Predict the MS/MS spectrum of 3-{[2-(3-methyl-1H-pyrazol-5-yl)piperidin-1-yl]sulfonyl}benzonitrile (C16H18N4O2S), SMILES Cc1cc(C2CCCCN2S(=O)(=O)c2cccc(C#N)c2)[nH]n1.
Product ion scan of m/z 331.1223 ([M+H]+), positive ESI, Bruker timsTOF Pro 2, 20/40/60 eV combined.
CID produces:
331.124 100 | 165.996 7 | 149.108 61 | 135.092 5 | 133.076 7 | 130.040 4 | 121.076 8 | 109.077 11 | 102.034 18 | 96.068 15 | 95.061 40 | 94.065 5
